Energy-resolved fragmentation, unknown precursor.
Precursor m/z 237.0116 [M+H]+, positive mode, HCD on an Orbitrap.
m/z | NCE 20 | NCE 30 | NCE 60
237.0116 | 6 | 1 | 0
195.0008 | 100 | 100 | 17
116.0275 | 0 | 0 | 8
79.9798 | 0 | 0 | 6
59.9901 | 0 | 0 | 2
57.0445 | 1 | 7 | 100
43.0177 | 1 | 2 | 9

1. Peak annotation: 195.0008 C3H7N4O2S2+
2. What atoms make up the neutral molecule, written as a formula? C5H8N4O3S2
3. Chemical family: Organoheterocyclic compounds > Azoles > Thiadiazoles
4. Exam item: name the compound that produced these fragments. methazolamide
5. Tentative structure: CC(=O)N=c1sc(S(N)(=O)=O)nn1C
